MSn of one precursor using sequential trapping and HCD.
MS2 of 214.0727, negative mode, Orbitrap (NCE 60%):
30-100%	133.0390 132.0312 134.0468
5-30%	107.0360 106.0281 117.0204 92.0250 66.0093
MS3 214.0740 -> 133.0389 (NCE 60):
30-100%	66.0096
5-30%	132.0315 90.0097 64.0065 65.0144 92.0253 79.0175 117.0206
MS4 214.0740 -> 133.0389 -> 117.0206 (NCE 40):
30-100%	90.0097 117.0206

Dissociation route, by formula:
C10H8N5O- -(C5H5O)-> C5H3N5- -(H2N)-> C5HN4-
What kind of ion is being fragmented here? [M-H]-. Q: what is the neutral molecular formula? C10H9N5O. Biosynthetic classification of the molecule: Alkaloids > Pseudoalkaloids > Purine alkaloids. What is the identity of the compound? kinetin. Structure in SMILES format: c1coc(CNc2ncnc3nc[nH]c23)c1. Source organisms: Oryza sativa, Cocos nucifera.
